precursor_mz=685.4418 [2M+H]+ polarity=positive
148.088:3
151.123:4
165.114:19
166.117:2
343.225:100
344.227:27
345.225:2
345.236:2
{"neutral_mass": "342.2168", "formula": "C18H26N6O", "rdbe": "9", "smiles": "CCc1nn(C)c(CC)c1CC(=O)N1CCCC1c1ccc(N)nn1", "instrument": "Bruker timsTOF Pro 2", "collision_energy": "40 eV", "ccs": "257.6"}
